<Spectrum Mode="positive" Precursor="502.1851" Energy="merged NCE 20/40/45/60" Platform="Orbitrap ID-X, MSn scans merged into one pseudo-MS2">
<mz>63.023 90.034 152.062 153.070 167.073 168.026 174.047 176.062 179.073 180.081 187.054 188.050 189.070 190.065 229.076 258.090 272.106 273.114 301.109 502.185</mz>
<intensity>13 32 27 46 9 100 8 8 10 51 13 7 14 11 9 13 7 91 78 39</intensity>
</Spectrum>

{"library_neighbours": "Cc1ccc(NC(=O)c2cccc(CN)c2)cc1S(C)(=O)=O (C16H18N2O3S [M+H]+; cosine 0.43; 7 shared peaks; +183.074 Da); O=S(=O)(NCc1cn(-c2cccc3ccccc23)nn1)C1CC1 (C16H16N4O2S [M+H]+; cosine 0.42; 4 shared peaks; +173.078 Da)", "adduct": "[M+H]+", "formula": "C28H22F3N5O", "groups": "amide, benzene ring, pyrazole, trifluoromethyl", "smiles": "FC(F)(F)c1cccc(NC(=O)c2ccc(C)c(-c3ccc4c(-c5cnn(C6CC6)c5)n[nH]c4c3)c2)c1", "name": "FGFR1/DDR2 inhibitor 1"}
